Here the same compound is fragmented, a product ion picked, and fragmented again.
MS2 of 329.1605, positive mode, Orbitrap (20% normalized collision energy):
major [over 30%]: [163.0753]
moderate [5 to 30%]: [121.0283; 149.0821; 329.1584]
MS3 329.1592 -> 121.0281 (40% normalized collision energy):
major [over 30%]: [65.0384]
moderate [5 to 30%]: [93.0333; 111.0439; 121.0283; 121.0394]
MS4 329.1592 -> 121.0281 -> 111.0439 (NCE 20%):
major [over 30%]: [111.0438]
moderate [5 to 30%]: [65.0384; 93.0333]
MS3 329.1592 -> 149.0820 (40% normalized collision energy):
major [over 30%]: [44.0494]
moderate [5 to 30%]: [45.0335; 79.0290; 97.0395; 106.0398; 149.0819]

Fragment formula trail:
C17H21N4O3+ -(C10H16N4O)-> C7H5O2+
C17H21N4O3+ -(C10H12O3)-> C7H9N4+
- Adduct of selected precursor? [M+H]+
- Neutral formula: C17H20N4O3
- Inferred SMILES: N(CCNC(=O)c1cnccn1)C(=O)c1ccc(OC(C)C)cc1
